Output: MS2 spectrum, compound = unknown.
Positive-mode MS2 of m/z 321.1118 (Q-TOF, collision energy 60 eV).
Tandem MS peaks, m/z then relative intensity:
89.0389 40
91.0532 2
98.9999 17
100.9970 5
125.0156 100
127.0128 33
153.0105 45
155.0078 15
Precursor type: [M+H]+
Enter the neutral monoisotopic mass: 320.1040
Proposed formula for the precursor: C15H18ClN4O2+
MolecularFormula: C15H17ClN4O2
What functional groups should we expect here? amide; benzene ring; piperidine; aryl chloride
Structure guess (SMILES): Cc1ccc(C(=O)N2CCCCC2c2nc(=O)[nH][nH]2)c(Cl)c1
